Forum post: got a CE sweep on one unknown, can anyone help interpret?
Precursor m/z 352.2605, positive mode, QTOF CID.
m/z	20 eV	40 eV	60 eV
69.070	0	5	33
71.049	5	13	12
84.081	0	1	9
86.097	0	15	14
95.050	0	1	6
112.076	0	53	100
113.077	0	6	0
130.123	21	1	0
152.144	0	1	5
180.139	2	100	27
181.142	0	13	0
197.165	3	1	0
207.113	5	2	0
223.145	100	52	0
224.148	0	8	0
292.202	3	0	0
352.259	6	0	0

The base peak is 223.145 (C12H19N2O2+) when the collision energy is low and 112.076 (C6H10NO+) when it is high.
{"adduct": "[M+H]+", "fragments": "223.145 C12H19N2O2+; 180.139 C11H18NO+; 130.123 C7H16NO+; 112.076 C6H10NO+; 86.097 C5H12N+; 71.049 C4H7O+; 69.070 C5H9+", "formula": "C19H33N3O3", "smiles": "CC(C)OC1(C)CC1NC(=O)NC1CCC(C(=O)N2CCCCC2)C1"}
